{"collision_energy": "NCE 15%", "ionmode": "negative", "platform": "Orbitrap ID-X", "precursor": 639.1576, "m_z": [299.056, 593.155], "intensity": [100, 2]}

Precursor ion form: [M+HCOO]-. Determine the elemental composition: C27H30O15. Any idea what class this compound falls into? Isoflavonoids. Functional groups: phenol, alcohol, methoxy, glycoside, benzene ring. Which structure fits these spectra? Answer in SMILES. COc1c(OC2OC(COC3OCC(O)C(O)C3O)C(O)C(O)C2O)cc2occ(-c3ccc(O)cc3)c(=O)c2c1O. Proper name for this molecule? Tectorigenin 7-O-xylosylglucoside.
